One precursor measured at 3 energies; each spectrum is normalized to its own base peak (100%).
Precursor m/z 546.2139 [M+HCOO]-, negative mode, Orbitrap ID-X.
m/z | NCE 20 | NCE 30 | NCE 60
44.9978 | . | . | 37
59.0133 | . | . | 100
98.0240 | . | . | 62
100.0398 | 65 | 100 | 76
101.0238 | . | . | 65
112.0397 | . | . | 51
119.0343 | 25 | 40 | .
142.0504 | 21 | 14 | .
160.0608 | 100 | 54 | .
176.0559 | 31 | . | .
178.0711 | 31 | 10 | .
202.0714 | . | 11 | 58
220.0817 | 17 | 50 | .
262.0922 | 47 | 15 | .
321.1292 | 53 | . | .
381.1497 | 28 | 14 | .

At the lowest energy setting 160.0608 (C6H10NO4-) is the base peak; at the highest, 59.0133 (C2H3O2-) is.
Question: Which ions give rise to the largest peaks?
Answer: 381.1497 C14H25N2O10-; 321.1292 C12H21N2O8-; 262.0922 C10H16NO7-; 220.0817 C8H14NO6-; 202.0714 C8H12NO5-; 178.0711 C6H12NO5-; 176.0559 C6H10NO5-; 160.0608 C6H10NO4-
Question: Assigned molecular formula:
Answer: C18H35N3O13
Question: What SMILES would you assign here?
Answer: NC1C(OC2C(CO)OC(OC3C(CO)OC(O)C(N)C3O)C(N)C2O)OC(CO)C(O)C1O
Question: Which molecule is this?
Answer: D-Glucosaminide
